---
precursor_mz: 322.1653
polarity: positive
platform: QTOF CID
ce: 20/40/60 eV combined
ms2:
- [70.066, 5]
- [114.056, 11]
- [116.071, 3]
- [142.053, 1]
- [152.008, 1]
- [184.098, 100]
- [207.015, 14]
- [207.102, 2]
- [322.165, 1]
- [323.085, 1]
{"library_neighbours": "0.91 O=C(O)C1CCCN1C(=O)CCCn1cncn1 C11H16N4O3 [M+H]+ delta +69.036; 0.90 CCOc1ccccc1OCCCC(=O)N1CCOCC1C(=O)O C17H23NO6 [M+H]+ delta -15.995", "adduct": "[M+H]+", "neutral_mass": "321.1576", "candidate_formulas": "C17H23NO5 (+1.2 ppm), C12H23F4NO4 (+5.3 ppm), C10H23F4N5S (-9.4 ppm); 27 CHNOPSFCl formulas within 10 ppm", "formula": "C17H23NO5", "smiles": "CCOc1ccccc1OCCCC(=O)N1CCCC1C(=O)O"}
